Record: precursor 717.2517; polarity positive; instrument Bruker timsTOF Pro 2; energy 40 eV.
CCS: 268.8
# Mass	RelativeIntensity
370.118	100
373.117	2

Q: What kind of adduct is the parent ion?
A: [2M+Na]+
Q: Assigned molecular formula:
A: C17H21N3O3S
Q: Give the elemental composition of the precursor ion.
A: C34H42N6NaO6S2+
Q: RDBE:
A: 9
